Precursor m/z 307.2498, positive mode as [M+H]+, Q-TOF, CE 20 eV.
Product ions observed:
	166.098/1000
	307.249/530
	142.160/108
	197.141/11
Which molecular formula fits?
C17H30N4O
Fragment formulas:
166.098 C8H12N3O+; 142.160 C9H20N+
Which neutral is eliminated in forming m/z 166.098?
C9H19N
Proposed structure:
CCC1CCC(N(C)C(=O)Nc2c(C)nn(CC)c2C)CC1
